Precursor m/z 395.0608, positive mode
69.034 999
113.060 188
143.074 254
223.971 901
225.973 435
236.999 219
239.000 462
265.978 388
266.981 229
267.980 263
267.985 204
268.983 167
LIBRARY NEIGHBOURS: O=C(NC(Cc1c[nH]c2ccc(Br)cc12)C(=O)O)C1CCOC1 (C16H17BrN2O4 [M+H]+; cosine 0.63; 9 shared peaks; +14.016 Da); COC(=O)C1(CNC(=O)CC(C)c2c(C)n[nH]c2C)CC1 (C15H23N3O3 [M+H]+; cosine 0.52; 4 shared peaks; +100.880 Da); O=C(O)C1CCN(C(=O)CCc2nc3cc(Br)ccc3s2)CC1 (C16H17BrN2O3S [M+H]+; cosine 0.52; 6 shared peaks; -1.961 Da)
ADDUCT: [M+H]+
NEUTRAL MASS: 394.0528
FORMULA: C17H19BrN2O4
FRAGMENTS: 143.074 C10H9N+; 113.060 C6H9O2+; 69.034 C4H5O+
RDBE: 9
GROUPS: carboxylic acid; amide; benzene ring; indole; aryl bromide
SMILES: O=C(CC1CCOC1)NC(Cc1c[nH]c2ccc(Br)cc12)C(=O)O
INSTRUMENT: Bruker timsTOF Pro 2
COLLISION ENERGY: 40 eV
CCS: 178.8
